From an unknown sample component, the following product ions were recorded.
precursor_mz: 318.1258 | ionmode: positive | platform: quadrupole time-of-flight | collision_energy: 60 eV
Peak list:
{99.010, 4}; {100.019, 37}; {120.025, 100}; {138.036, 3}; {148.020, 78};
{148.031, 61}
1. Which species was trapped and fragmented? [M+H]+
2. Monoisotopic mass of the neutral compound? 317.1176
3. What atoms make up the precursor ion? C16H17FN3O3+
4. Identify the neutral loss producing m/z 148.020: C8H14N2O2
5. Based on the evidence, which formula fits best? C16H16FN3O3
6. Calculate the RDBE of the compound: 10
7. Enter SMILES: N#Cc1cc(C(=O)N2CC3COCCC3(C(N)=O)C2)ccc1F
